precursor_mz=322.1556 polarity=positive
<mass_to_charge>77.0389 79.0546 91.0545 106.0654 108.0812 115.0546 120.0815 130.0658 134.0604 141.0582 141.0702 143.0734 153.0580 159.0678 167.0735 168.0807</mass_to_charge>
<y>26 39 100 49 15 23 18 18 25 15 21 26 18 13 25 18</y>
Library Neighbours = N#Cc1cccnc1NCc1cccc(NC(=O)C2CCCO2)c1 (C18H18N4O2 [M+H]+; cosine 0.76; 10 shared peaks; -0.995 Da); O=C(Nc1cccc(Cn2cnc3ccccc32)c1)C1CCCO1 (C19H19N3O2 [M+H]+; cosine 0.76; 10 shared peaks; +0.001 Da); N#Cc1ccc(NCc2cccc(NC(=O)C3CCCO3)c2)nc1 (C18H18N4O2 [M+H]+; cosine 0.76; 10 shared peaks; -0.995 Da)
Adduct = [M+H]+
Candidate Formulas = C19H19N3O2 (+1.9 ppm), C12H16FN9O (+6.7 ppm), C15H25ClFNO3 (-7.4 ppm); 33 CHNOPSFCl formulas within 10 ppm
Formula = C19H19N3O2
Fragments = 143.0734 C10H9N+; 106.0654 C7H8N+; 91.0545 C7H7+; 79.0546 C6H7+; 77.0389 C6H5+
Diagnostic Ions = 91.0545 = benzyl/tropylium; 77.0389 = phenyl
Rdbe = 12
Groups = amide; benzene ring; imidazole
Smiles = O=C(Nc1cccc(Cn2cnc3ccccc32)c1)C1CCOC1
Instrument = Bruker timsTOF Pro 2
Collision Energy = 60 eV
Ccs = 181.0
